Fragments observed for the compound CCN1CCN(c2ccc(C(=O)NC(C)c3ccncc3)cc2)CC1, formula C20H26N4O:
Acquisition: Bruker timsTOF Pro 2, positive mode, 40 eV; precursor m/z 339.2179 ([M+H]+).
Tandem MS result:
72.081 [3] = C4H10N+
105.033 [6] = C7H5O+
106.065 [3] = C7H8N+
120.081 [2] = C8H10N+
121.077 [4] = C7H9N2+
146.061 [10] = C9H8NO+
189.139 [2] = C12H17N2+
191.154 [4] = C12H19N2+
217.134 [100] = C13H17N2O+
268.145 [5] = C16H18N3O+
339.219 [3] = C20H27N4O+
